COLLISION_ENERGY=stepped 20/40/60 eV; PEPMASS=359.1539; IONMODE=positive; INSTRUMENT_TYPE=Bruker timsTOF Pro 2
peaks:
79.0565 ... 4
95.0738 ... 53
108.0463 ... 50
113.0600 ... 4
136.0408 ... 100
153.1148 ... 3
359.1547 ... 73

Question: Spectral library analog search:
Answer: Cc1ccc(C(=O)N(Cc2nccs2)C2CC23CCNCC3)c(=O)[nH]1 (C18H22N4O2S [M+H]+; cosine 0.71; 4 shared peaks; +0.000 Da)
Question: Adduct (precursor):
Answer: [M+H]+
Question: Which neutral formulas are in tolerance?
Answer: C12H21F3N4O5 (+0.6 ppm), C18H22N4O2S (+0.8 ppm), C15H23FN4O3S (-2.4 ppm), C13H26O11 (-2.5 ppm), C13H23ClN8S (+3.2 ppm); 76 CHNOPSFCl formulas within 10 ppm
Question: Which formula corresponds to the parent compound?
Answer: C18H22N4O2S
Question: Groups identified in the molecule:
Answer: amide, secondary amine, pyridine, piperidine, thiazole
Question: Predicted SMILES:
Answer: Cc1cc(=O)[nH]cc1C(=O)N(Cc1nccs1)C1CC12CCNCC2
Question: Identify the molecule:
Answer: N-{6-azaspiro[2.5]octan-1-yl}-4-methyl-6-oxo-N-[(1,3-thiazol-2-yl)methyl]-1,6-dihydropyridine-3-carboxamide
